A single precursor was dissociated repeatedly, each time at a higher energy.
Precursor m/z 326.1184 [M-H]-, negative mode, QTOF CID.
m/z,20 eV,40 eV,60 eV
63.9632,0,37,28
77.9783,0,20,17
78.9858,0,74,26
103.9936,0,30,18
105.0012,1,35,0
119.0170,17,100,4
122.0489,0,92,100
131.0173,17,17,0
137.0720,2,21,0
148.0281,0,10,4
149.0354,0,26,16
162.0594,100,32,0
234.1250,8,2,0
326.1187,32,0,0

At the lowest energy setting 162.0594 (C6H12NO2S-) is the base peak; at the highest, 122.0489 (C6H6N2O-) is.
Fragments: 162.0594 C6H12NO2S-; 149.0354 C7H5N2O2-; 148.0281 C7H4N2O2-; 137.0720 C7H9N2O-; 131.0173 C5H7O2S-; 122.0489 C6H6N2O-; 119.0170 C4H7O2S-; 105.0012 C3H5O2S-
Formula: C14H21N3O4S
Smiles: COc1ccc(NC(=O)CC2CS(=O)(=O)CCN2C)c(C)n1
